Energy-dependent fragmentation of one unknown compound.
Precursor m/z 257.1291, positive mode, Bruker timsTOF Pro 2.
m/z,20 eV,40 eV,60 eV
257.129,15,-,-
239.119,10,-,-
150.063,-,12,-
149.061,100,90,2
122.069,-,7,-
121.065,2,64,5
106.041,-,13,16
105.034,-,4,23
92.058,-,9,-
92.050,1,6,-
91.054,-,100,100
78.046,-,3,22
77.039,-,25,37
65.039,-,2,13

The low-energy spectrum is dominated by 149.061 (C9H9O2+), the high-energy spectrum by 91.054 (C7H7+).
ADDUCT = [M+H]+
FRAGMENTS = 239.119 C15H15N2O+; 149.061 C9H9O2+; 121.065 C8H9O+; 106.041 C7H6O+; 105.034 C7H5O+; 91.054 C7H7+; 78.046 C6H6+; 77.039 C6H5+
FORMULA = C15H16N2O2
NAME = 3-methoxy-4-methyl-N-[(pyridin-2-yl)methyl]benzamide
SMILES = COc1cc(C(=O)NCc2ccccn2)ccc1C
